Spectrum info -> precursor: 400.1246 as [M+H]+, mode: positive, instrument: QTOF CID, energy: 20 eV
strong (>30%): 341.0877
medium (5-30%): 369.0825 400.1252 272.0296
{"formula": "C19H18FN5O2S", "precursor_ion": "C19H19FN5O2S+", "fragments": "369.0825 C18H14FN4O2S+; 341.0877 C17H14FN4OS+; 272.0296 C13H7FN3OS+", "neutral_losses": "CH5N (methylamine) to 369.0825", "smiles": "CNC(=O)C1CCCN1C(=O)c1nc(-c2cccs2)n(-c2cccc(F)c2)n1"}
